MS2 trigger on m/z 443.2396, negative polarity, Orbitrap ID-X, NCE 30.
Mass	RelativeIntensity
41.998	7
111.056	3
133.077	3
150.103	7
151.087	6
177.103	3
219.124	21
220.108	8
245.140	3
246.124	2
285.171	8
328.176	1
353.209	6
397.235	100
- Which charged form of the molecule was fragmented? [M+HCOO]-
- Deduce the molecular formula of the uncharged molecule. C21H30N6O2
- Putative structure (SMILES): CC1Cc2c(C(=O)N3CCN(c4cc(C)nc(C(C)C)n4)CC3)n[nH]c2C(C)O1
